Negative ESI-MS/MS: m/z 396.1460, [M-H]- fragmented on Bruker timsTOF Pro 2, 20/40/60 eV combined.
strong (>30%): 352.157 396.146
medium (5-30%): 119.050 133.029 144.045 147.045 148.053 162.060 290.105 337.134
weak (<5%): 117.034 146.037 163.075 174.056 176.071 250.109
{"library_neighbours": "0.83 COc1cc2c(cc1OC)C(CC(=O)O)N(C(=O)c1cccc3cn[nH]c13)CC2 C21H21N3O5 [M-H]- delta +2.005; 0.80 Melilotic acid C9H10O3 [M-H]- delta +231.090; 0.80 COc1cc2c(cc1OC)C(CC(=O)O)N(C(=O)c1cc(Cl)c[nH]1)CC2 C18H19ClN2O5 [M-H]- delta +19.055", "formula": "C22H23NO6", "fragments": "352.157 C21H22NO4-, 147.045 C9H7O2-, 119.050 C8H7O-", "neutral_losses": "CO2 (carbon dioxide) to 352.157", "rdbe": "12", "smiles": "COc1cc2c(cc1OC)C(CC(=O)O)N(C(=O)C1Cc3ccccc3O1)CC2"}
